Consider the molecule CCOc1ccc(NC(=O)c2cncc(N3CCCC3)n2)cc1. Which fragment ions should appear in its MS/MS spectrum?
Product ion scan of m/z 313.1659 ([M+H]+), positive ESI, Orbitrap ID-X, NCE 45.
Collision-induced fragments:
| m/z | rel. int. | ion |
|---|---|---|
| 70.0647 | 305 | C4H8N+ |
| 94.0647 | 91 | C6H8N+ |
| 106.0395 | 62 | C5H4N3+ |
| 121.0755 | 281 |  |
| 131.0598 | 102 | C8H7N2+ |
| 137.0830 | 65 |  |
| 148.0864 | 999 | C8H10N3+ |
| 149.0943 | 184 | C8H11N3+ |
| 166.0971 | 76 |  |
| 215.0687 | 64 | C11H9N3O2+ |
| 226.0971 | 84 | C13H12N3O+ |
| 313.1658 | 155 | C17H21N4O2+ |
